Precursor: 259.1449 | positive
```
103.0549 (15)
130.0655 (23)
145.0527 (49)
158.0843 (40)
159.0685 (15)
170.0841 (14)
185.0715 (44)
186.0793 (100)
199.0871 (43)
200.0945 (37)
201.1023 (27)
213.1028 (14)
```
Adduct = [M+H]+
Candidate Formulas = C12H19FN2O3 (-1.3 ppm), C15H18N2O2 (+3.1 ppm), C12H22ClF3 (+5.5 ppm); 14 CHNOPSFCl formulas within 10 ppm
Formula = C15H18N2O2
Fragments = 201.1023 C12H13N2O+, 200.0945 C12H12N2O+, 199.0871 C12H11N2O+, 186.0793 C11H10N2O+, 185.0715 C11H9N2O+, 158.0843 C10H10N2+, 145.0527 C9H7NO+, 130.0655 C9H8N+
Smiles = COc1cccc2c(N3CCOC(C)C3)nccc12
Name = 5-methoxy-1-(2-methylmorpholin-4-yl)isoquinoline
Instrument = Bruker timsTOF Pro 2
Collision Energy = 40 eV
Ccs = 158.6
